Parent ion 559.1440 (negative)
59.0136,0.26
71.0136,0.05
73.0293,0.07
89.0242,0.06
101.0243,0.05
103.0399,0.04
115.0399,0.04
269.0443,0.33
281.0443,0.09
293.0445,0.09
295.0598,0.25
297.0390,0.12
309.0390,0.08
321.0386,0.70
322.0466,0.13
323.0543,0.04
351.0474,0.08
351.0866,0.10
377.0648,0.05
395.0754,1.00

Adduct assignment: [M-H]-
Monoisotopic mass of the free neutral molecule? 560.1530
Elemental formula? C27H28O13
MS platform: Orbitrap ID-X
Energy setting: 30% (normalized)
